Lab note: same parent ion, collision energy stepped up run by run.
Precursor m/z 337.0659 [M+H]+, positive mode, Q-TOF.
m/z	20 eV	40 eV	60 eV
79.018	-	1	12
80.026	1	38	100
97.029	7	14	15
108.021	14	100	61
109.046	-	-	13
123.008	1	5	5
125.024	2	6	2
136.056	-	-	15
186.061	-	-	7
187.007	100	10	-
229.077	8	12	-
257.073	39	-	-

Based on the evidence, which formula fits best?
C15H13FN2O4S
SMILES:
Cc1cc(-c2noc(-c3ccc(CS(C)(=O)=O)o3)n2)ccc1F
